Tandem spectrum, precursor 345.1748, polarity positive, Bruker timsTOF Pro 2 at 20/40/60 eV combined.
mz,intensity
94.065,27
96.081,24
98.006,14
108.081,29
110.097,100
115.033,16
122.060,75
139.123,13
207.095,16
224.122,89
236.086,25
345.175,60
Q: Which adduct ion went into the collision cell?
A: [M+H]+
Q: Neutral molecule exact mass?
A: 344.1671
Q: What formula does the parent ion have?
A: C18H25N4OS+
Q: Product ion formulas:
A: 236.086 C11H14N3OS+, 224.122 C11H18N3S+, 122.060 C7H8NO+, 115.033 C4H7N2S+, 110.097 C7H12N+, 108.081 C7H10N+, 96.081 C6H10N+, 94.065 C6H8N+
Q: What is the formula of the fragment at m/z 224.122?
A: C11H18N3S+
Q: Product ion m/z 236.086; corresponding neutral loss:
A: C7H11N
Q: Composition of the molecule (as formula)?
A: C18H24N4OS
Q: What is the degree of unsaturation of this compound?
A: 9
Q: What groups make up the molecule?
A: phenol, secondary amine, tertiary amine, pyridine, piperidine, thiazole
Q: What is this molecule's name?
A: 2-[({6-azaspiro[2.5]octan-1-yl}[(1,3-thiazol-2-yl)methyl]amino)methyl]-6-methylpyridin-3-ol
Q: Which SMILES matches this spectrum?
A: Cc1ccc(O)c(CN(Cc2nccs2)C2CC23CCNCC3)n1
